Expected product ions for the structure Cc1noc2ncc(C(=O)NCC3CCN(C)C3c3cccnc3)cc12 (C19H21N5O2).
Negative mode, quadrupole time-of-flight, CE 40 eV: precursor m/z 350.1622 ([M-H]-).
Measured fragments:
strong (>30%): 118.018 320.115 309.136 133.041 174.031 175.051
medium (5-30%): 119.025 135.021 92.048 162.034 91.029 117.043 350.158 91.006
weak (<5%): 134.012 135.017
CCS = 192.8
